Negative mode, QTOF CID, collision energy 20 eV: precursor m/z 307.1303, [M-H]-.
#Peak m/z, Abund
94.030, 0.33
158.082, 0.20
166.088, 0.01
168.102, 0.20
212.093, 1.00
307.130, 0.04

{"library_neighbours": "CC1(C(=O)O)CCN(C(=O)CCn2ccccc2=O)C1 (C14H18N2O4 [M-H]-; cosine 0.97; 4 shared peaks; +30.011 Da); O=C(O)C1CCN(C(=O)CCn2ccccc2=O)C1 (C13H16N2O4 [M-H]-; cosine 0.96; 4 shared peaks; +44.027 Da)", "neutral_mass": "308.1372", "formula": "C15H20N2O5", "precursor_ion": "C15H19N2O5-", "fragments": "212.093 C10H14NO4-, 168.102 C9H14NO2-, 94.030 C5H4NO-", "name": "2-[N-(oxan-4-yl)-3-(2-oxo-1,2-dihydropyridin-1-yl)propanamido]acetic acid", "smiles": "O=c1ccccn1CCC(=O)N(CC(=O)O)C1CCOCC1"}
